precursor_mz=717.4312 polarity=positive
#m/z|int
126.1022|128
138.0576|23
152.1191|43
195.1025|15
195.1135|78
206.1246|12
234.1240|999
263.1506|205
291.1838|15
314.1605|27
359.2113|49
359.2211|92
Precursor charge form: [2M+H]+. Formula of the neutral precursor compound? C18H26N6O2. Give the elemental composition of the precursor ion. C36H53N12O4+. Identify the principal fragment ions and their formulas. 263.1506 C13H19N4O2+, 234.1240 C12H16N3O2+, 195.1135 C10H15N2O2+, 152.1191 C8H14N3+, 126.1022 C6H12N3+. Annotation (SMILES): CCN1C(=O)CC(C(=O)N(C)CCn2cccn2)C1c1cnn(C)c1C. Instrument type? Bruker timsTOF Pro 2. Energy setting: 40 eV. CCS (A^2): 272.0.
